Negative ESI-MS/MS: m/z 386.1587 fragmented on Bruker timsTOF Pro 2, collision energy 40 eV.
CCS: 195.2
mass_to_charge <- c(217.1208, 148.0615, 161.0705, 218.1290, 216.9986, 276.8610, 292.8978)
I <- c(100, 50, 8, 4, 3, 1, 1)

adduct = [M+HCOO]-
candidate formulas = C18H22F3NO2 (+0.7 ppm), C16H19N7O2 (+1.4 ppm), C13H23N7O2S (-8.5 ppm); 44 CHNOPSFCl formulas within 10 ppm
formula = C16H19N7O2
smiles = Cn1ncc2c(N3CCN(C(=O)NCc4ccco4)CC3)ncnc21
